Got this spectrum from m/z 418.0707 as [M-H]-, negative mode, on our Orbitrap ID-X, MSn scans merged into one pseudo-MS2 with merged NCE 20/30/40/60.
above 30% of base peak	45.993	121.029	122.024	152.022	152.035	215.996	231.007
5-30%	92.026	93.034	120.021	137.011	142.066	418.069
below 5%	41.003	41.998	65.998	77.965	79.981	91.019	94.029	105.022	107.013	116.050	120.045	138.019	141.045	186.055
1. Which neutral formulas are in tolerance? C18H17N3O7S (-1.8 ppm), C13H20F2NO10P (-3.1 ppm), C17H15FN5O5P (-3.6 ppm), C14H13N9O5S (+4.6 ppm), C19H13N7O3S (-5.0 ppm); 114 CHNOPSFCl formulas within 5 ppm
2. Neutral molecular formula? C18H17N3O7S
3. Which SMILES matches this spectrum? COc1ccc(S(=O)(=O)NC(Cc2c[nH]c3ccccc23)C(=O)O)cc1[N+](=O)[O-]
